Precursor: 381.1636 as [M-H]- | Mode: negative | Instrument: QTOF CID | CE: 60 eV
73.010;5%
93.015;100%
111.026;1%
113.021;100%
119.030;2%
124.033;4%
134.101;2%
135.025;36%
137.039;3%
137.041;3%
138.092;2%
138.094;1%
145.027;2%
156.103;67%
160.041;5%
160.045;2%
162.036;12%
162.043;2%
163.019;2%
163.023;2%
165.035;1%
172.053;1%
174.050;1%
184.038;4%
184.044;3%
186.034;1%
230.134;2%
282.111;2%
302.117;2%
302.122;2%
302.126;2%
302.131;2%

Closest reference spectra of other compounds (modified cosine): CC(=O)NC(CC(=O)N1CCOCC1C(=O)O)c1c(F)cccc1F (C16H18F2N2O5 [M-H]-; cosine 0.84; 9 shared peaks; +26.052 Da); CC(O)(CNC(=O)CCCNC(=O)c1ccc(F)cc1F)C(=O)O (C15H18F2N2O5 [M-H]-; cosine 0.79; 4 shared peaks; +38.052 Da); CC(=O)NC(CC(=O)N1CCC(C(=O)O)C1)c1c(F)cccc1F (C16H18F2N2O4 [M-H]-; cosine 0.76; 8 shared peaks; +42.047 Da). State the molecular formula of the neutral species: C19H24F2N2O4. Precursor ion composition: C19H23F2N2O4-. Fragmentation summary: 162.036 C9H5FNO-, 156.103 C8H14NO2-, 113.021 C6H3F2-, 93.015 C6H2F-. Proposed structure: C1(CCC(=O)O)CCCN(C(=O)CC(NC(C)=O)c2c(F)cccc2F)C1.
